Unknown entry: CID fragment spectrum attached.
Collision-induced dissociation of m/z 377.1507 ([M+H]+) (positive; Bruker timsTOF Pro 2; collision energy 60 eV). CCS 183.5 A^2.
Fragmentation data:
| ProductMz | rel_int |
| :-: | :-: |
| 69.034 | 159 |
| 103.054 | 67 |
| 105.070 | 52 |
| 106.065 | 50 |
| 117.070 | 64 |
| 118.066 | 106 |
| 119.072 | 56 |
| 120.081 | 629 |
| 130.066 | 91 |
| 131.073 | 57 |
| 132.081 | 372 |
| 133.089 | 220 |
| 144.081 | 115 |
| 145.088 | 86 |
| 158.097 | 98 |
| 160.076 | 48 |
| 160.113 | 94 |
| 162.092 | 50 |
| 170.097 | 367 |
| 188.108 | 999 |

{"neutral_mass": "376.1423", "precursor_ion": "C22H21N2O4+", "fragments": "188.108 C12H14NO+; 170.097 C12H12N+; 133.089 C9H11N+; 132.081 C9H10N+; 120.081 C8H10N+", "formula": "C22H20N2O4", "rdbe": "14", "groups": "amide; lactam; benzene ring", "smiles": "CC(NC(=O)c1cc(=O)c2ccccc2o1)c1ccc(N2CCCC2=O)cc1"}
